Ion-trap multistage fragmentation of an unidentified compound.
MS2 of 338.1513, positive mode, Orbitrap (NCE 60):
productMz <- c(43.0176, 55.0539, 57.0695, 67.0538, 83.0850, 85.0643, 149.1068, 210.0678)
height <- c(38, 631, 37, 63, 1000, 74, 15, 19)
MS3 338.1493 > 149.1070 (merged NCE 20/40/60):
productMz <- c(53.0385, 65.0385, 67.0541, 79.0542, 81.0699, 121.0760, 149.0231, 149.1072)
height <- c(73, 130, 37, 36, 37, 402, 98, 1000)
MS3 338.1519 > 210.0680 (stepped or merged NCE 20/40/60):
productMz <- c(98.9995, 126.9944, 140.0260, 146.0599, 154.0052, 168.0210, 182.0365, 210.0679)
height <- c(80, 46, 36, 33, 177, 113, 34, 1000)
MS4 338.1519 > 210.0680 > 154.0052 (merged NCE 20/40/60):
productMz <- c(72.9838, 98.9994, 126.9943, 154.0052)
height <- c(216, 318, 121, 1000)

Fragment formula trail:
C18H25ClNO3+ -(C7H12O2)-> C11H13ClNO+ -(C4H8)-> C7H5ClNO+
1. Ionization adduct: [M+H]+
2. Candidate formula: C18H24ClNO3
3. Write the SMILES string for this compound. C(=O)(Nc1cc(Cl)ccc1OCC1CCCO1)C1CCCCC1
